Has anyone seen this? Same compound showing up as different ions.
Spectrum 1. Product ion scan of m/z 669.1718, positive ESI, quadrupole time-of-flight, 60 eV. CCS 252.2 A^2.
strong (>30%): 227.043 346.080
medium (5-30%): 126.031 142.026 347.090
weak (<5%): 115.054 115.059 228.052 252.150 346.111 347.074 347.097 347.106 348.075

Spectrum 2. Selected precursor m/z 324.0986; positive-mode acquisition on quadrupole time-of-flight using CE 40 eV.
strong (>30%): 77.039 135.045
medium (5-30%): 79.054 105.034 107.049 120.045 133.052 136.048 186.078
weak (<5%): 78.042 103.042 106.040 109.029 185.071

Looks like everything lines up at 323.0913 from 669.1718 as [2M+Na]+, 323.0913 from 324.0986 as [M+H]+ neutral.
Formula: C17H13N3O4
Fragments: from the [2M+Na]+ precursor, 346.080 C17H13N3NaO4+; 142.026 C7H5NNaO+; 126.031 C7H5NNa+
Smiles: O=C(Nc1nonc1-c1ccccc1)C1COc2ccccc2O1
